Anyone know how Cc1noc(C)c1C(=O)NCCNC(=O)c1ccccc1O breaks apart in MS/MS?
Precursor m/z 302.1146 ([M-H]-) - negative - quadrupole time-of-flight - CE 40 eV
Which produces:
Abundant (above 30% of base peak): m/z 93.036, 96.046, 118.030, 136.041, 139.051, 162.056, 179.083
Less abundant (5-30%): m/z 66.000, 81.022, 82.031, 91.019, 97.041, 123.021, 138.043, 182.093
Low abundance (below 5%): m/z 161.071
CCS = 171.3
